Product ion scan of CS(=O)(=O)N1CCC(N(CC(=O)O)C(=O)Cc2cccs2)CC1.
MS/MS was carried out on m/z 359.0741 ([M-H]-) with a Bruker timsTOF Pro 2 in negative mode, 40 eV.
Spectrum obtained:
235.076	999
191.085	28
157.098	708
128.071	52
122.991	21
93.997	69
84.081	29
78.986	85
Ion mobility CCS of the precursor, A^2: 181.4
